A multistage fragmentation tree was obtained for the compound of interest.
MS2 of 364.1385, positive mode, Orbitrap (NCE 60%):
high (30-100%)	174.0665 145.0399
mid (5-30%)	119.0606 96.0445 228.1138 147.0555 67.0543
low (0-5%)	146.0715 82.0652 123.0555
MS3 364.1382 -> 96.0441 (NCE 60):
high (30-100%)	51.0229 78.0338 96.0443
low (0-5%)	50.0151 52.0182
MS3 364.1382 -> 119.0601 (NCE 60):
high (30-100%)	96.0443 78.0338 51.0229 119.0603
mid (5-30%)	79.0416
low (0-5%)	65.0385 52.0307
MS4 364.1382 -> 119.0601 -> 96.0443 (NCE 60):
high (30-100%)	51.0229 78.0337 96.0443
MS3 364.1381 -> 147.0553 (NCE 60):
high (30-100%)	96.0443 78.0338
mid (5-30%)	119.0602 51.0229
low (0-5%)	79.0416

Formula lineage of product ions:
C17H17F3N5O+ -(C12H11F3N4)-> C5H6NO+
C17H17F3N5O+ -(C10H10F3N3O)-> C7H7N2+
C17H17F3N5O+ -(C9H10F3N3)-> C8H7N2O+
adduct: [M+H]+
formula: C17H16F3N5O
smiles: O=C(c1cnc2ccccn12)N1CCC(n2ccc(C(F)(F)F)n2)CC1
